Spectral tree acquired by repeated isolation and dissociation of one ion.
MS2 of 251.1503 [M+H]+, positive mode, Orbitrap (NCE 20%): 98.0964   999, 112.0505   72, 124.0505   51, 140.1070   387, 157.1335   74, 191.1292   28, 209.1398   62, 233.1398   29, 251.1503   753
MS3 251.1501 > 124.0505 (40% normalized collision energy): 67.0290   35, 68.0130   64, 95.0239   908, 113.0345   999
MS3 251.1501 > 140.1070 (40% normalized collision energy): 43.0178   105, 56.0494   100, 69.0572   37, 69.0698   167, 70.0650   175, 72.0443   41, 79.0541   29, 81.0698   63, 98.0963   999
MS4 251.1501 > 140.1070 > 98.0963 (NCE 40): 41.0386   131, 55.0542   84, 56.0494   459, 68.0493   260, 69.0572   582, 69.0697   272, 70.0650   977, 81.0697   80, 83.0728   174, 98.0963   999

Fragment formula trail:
C12H19N4O2+ -(C7H13NO)-> C5H6N3O+
C12H19N4O2+ -(C4H5N3O)-> C8H14NO+ -(C2H2O)-> C6H12N+
Formula: C12H18N4O2
Smiles: CC(=O)N1CCC(NC(=O)c2cnc[nH]2)C(C)C1
